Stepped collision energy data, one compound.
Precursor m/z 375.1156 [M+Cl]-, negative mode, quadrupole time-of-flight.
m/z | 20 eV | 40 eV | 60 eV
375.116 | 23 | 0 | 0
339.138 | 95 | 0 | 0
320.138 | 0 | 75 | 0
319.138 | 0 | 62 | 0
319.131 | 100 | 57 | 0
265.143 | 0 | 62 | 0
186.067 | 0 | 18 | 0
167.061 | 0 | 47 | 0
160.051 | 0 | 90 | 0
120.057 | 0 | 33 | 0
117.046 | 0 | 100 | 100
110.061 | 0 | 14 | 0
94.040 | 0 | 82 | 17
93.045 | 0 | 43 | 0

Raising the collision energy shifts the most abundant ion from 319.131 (C17H15N6O-) to 117.046 (C7H5N2-).
{"fragments": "339.138 C17H16FN6O-, 320.138 C17H16N6O-, 319.131 C17H15N6O-, 186.067 C10H8N3O-, 160.051 C8H6N3O-, 120.057 C6H6N3-, 117.046 C7H5N2-, 110.061 C6H8NO-", "formula": "C17H17FN6O", "smiles": "O=C(NCC1CC(F)CN1c1cccnn1)c1ccc2nccn2c1"}
